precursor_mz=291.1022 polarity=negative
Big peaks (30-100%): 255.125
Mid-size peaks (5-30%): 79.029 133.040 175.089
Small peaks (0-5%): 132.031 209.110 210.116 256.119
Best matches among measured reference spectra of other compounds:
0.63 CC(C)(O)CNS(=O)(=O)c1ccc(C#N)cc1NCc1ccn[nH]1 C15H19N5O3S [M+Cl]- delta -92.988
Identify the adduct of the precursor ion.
[M+Cl]-
Which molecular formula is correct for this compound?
C14H16N4O
What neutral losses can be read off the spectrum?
ClH (hydrogen chloride) to 255.125
Give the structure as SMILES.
CCCNc1ccccc1NC(=O)c1ccnnc1
Which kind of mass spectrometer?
Bruker timsTOF Pro 2
Collision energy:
20/40/60 eV combined
CCS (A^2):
179.8
